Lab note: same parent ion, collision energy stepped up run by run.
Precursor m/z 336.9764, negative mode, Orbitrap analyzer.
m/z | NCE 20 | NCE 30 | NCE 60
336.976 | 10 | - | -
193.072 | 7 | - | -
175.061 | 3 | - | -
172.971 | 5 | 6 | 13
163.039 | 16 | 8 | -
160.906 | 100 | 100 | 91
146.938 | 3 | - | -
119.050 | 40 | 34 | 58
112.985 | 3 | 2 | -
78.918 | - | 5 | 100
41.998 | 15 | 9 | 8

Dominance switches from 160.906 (C4H2BrS-) to 78.918 (Br-) across the collision energy range.
Question: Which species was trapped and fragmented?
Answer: [M-H]-
Question: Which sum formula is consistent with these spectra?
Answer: C12H11BrN4OS
Question: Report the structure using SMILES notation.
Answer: O=C(NC1CN(c2cnccn2)C1)c1cc(Br)cs1
